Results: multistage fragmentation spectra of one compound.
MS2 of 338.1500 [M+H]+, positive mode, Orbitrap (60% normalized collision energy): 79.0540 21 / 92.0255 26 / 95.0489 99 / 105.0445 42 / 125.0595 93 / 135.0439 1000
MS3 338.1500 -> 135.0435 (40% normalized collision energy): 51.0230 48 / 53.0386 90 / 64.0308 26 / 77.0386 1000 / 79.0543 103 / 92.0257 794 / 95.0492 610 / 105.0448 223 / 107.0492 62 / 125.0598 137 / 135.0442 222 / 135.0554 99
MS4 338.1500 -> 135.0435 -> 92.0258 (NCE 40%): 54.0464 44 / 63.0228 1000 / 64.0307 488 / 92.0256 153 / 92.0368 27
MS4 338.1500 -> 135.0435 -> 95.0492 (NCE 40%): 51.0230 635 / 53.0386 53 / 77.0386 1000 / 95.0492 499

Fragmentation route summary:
C19H20N3O3+ -(C11H13N3O)-> C8H7O2+ -(C2H3O)-> C6H4O+
C19H20N3O3+ -(C11H13N3O)-> C8H7O2+ -(C2O)-> C6H7O+
1. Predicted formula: C19H19N3O3
2. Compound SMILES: COc1ccc(C(=O)Nc2nnc(Cc3ccc(C)cc3C)o2)cc1
